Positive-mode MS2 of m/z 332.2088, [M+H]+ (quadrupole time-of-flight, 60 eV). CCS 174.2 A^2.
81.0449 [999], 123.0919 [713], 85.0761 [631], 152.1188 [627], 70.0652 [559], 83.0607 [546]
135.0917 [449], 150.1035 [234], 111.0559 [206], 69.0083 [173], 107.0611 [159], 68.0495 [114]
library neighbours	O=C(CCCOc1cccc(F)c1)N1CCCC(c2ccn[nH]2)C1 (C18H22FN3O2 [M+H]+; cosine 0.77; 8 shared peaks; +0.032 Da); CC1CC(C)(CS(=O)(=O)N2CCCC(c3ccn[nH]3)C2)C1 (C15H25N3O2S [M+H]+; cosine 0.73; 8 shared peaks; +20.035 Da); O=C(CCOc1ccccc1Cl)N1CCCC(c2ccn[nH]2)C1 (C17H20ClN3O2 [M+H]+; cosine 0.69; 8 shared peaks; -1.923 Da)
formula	C17H25N5O2
fragments	152.1188 C8H14N3+, 123.0919 C7H11N2+, 85.0761 C4H9N2+, 81.0449 C4H5N2+, 70.0652 C4H8N+
rdbe	8
smiles	CCCc1noc(CCCC(=O)N2CCCC(c3ccn[nH]3)C2)n1
